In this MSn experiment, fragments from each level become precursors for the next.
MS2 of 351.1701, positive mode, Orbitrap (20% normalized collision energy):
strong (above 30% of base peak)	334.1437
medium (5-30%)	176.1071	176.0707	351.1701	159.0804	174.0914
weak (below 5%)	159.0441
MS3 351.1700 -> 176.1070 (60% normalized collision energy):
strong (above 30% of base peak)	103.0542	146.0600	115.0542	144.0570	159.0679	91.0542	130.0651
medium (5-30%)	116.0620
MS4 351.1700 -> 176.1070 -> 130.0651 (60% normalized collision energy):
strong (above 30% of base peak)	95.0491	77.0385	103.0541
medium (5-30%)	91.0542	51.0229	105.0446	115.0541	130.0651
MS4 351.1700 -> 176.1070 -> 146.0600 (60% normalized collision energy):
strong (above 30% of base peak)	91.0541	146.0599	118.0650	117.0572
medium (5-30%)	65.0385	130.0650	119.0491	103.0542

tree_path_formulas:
C21H23N2O3+ -(C10H9NO2)-> C11H14NO+ -(C2H6O)-> C9H8N+
C21H23N2O3+ -(C10H9NO2)-> C11H14NO+ -(C2H6)-> C9H8NO+
Adduct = [M+H]+
Formula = C21H22N2O3
Smiles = NC(=O)c1ccccc1CCC(=O)N1Cc2ccc(O)cc2C2(CC2)C1
